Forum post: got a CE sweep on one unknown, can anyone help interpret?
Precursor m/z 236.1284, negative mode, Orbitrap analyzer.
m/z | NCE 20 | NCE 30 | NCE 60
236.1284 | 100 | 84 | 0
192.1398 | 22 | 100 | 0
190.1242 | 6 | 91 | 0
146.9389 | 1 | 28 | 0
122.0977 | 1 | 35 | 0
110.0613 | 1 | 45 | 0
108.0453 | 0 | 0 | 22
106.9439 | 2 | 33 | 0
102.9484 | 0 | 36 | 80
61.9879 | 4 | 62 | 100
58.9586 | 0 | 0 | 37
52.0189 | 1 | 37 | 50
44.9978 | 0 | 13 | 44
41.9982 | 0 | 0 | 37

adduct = [M-H]-
fragments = 192.1398 C12H18NO-, 190.1242 C12H16NO-, 122.0977 C8H12N-, 110.0613 C6H8NO-, 108.0453 C6H6NO-, 52.0189 C3H2N-, 44.9978 CHO2-, 41.9982 CNO-
formula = C13H19NO3
smiles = O=C(O)C1(C(=O)N2CC3CCCCC3C2)CC1
